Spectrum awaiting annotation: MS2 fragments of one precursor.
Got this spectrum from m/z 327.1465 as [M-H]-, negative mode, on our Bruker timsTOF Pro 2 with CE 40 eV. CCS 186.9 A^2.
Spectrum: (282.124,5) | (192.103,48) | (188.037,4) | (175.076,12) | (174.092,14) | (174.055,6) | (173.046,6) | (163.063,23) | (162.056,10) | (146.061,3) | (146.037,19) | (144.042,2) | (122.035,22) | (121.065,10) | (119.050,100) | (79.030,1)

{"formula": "C17H20N4O3", "smiles": "CCOc1ccc(CC(CNC(=O)c2cnccn2)C(N)=O)cc1", "name": "2-[(4-ethoxyphenyl)methyl]-3-[(pyrazin-2-yl)formamido]propanamide"}
